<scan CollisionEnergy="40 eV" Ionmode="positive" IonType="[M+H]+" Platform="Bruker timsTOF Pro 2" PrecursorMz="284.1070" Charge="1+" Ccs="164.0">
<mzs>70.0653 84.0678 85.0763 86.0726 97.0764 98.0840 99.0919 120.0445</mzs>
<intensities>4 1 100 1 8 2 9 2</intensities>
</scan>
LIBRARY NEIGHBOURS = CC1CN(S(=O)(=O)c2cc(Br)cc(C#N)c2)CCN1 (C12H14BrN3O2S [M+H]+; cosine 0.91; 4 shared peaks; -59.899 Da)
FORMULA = C12H17N3O3S
SMILES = CC1CN(S(=O)(=O)c2cccc(C(N)=O)c2)CCN1
